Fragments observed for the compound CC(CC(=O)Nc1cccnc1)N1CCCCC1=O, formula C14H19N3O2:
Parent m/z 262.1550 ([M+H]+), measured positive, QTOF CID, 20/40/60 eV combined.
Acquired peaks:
(68.0499 3) = C4H6N+ | (69.0339 7) = C4H5O+ | (70.0651 3) = C4H8N+ | (78.0340 3) = C5H4N+ | (82.0651 3) = C5H8N+ | (95.0606 50) = C5H7N2+ | (96.0446 4) = C5H6NO+ | (98.0965 26) = C6H12N+ | (100.0759 55) = C5H10NO+ | (121.0394 3) = C6H5N2O+ | (126.0916 80) = C7H12NO+ | (163.0872 40) = C9H11N2O+ | (168.1022 100) = C9H14NO2+ | (262.1559 9) = C14H20N3O2+
Collision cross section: 163.1
